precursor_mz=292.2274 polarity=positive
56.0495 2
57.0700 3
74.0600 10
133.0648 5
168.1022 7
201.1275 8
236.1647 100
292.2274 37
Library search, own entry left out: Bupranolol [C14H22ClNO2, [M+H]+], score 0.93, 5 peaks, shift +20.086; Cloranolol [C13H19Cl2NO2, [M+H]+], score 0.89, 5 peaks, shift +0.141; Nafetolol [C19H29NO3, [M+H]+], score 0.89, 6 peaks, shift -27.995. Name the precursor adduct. [M+H]+. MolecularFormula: C18H29NO2. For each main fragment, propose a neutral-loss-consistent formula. 236.1647 C14H22NO2+; 201.1275 C14H17O+; 168.1022 C9H14NO2+; 133.0648 C9H9O+; 74.0600 C3H8NO+. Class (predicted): Phenol ethers. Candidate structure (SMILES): CC(C)(C)NCC(O)COc1ccccc1C1CCCC1. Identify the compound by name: penbutolol. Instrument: Orbitrap ID-X. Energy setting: NCE 20%.
